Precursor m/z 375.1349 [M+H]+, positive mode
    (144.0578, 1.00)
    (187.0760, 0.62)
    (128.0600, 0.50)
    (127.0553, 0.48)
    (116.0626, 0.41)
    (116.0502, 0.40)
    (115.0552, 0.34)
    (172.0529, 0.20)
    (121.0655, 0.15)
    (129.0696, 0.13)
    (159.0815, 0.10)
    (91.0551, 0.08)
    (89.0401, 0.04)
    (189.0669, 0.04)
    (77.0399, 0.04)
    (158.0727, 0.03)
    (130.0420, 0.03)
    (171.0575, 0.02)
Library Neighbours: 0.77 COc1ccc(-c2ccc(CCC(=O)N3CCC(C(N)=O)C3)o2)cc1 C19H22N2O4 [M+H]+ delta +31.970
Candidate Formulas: C16H32Cl2OS2 (+1.2 ppm), C22H18N2O4 (+2.6 ppm), C14H23ClN6O2S (-4.1 ppm); 116 CHNOPSFCl formulas within 10 ppm
Formula: C22H18N2O4
Fragments: 187.0760 C12H11O2+; 172.0529 C11H8O2+; 159.0815 C11H11O+; 144.0578 C10H8O+; 129.0696 C10H9+; 127.0553 C10H7+; 121.0655 C8H9O+; 116.0502 C8H6N+
Smiles: COc1ccc(C(NC(=O)c2cc(O)nc3ccccc23)c2ccco2)cc1
Instrument: Bruker timsTOF Pro 2
Collision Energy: 60 eV
Ccs: 194.4
